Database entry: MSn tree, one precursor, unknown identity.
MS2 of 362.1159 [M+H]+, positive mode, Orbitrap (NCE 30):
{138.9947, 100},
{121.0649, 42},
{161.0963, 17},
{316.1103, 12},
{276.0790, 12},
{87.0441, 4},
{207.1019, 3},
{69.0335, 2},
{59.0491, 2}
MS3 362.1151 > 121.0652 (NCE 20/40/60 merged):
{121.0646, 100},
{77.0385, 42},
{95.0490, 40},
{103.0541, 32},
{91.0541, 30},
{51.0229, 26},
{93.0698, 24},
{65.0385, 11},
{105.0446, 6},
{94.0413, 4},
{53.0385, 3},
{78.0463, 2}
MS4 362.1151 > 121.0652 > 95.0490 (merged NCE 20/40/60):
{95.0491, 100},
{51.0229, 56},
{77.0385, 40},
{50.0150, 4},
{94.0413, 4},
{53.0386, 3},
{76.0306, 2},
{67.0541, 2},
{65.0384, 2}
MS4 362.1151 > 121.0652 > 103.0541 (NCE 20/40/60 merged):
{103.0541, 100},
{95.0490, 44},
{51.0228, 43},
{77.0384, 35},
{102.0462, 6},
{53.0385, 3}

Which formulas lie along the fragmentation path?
C19H21ClNO4+ -(C11H12ClNO3)-> C8H9O+ -(C2H2)-> C6H7O+
C19H21ClNO4+ -(C11H12ClNO3)-> C8H9O+ -(H2O)-> C8H7+
FORMULA	C19H20ClNO4
CLASS	Benzene and substituted derivatives / Phenoxyacetic acid derivatives
SMILES	CC(C)(Oc1ccc(CCNC(=O)c2ccc(Cl)cc2)cc1)C(=O)O
NAME	bezafibrate
